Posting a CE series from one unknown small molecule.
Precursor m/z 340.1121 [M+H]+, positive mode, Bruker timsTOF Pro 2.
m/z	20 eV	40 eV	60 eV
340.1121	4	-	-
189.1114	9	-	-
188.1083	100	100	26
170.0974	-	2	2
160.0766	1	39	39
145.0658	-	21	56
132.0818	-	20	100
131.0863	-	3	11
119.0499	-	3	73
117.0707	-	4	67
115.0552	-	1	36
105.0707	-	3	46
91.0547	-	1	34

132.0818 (C9H10N+) becomes the base peak at high energy, while 188.1083 (C12H14NO+) holds that role at low energy.
FRAGMENTS	188.1083 C12H14NO+, 160.0766 C10H10NO+, 145.0658 C10H9O+, 132.0818 C9H10N+, 131.0863 C10H11+, 119.0499 C8H7O+, 117.0707 C9H9+, 115.0552 C9H7+
FORMULA	C18H17N3O2S
SMILES	c1ccc2c(c1)COC21CCN(Cc2nc(-c3ccsc3)no2)C1
